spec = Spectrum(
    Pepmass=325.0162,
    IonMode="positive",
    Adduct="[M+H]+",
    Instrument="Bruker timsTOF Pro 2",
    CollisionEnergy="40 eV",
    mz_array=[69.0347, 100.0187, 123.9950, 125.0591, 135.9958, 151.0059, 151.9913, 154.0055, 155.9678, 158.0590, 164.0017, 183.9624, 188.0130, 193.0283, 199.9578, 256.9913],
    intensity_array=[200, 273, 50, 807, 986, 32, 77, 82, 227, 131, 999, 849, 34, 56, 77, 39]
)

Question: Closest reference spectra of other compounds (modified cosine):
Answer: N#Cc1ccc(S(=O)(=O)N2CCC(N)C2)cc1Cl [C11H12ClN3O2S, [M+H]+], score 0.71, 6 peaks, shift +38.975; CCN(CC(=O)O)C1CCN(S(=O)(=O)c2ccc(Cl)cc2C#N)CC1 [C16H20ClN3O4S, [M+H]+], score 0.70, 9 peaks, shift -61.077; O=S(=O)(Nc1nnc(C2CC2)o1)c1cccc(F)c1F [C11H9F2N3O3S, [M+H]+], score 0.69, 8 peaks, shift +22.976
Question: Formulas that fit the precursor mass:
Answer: C15H10F2O2S2 (-0.3 ppm), C12H9ClN4O3S (+1.7 ppm), C10H10F6OS2 (+3.7 ppm), C15H5FN4O2S (-8.6 ppm), C12H14ClFO3S2 (+10.0 ppm); 107 CHNOPSFCl formulas within 10 ppm
Question: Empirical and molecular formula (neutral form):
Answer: C12H9ClN4O3S
Question: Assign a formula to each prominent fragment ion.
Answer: 183.9624 C7H3ClNOS+, 155.9678 C6H3ClNS+, 100.0187 C7H2N+
Question: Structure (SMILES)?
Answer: N#Cc1ccc(S(=O)(=O)Nc2noc(C3CC3)n2)c(Cl)c1
